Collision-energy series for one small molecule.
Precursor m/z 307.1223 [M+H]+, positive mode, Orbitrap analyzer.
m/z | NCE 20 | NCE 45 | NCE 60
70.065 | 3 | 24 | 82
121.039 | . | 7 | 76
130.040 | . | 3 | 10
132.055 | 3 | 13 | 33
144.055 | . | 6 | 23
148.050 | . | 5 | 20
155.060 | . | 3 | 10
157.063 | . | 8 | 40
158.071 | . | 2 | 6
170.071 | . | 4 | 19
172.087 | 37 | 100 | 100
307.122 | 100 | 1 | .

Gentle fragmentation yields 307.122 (C14H19N4O2S+) as the main ion, while stronger fragmentation makes 172.087 (C10H10N3+) the main ion.
Formula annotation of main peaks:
172.087 C10H10N3+; 170.071 C10H8N3+; 157.063 C9H7N3+; 155.060 C10H7N2+; 144.055 C8H6N3+; 132.055 C7H6N3+; 70.065 C4H8N+
Chemical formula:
C14H18N4O2S
Structure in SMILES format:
CN(C1CCN(c2ccc(C#N)cn2)C1)S(=O)(=O)C1CC1
Name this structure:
N-[1-(5-cyanopyridin-2-yl)pyrrolidin-3-yl]-N-methylcyclopropanesulfonamide
